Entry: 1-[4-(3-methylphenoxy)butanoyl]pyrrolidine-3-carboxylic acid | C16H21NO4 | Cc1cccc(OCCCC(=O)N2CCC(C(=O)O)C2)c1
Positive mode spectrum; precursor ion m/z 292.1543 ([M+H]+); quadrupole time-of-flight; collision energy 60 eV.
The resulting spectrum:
M/Z, height [%], Annotation
68.0497, 22, C4H6N+
69.0336, 31, C4H5O+
70.0653, 100, C4H8N+
78.0337, 14, C5H4N+
82.0289, 16, C4H4NO+
91.0542, 7, C7H7+
96.0444, 33, C5H6NO+
98.0601, 46, C5H8NO+
116.0715, 7, C5H10NO2+
124.0398, 16, C6H6NO2+
142.0500, 13, C6H8NO3+
184.0965, 26, C9H14NO3+
Ion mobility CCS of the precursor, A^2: 172.7
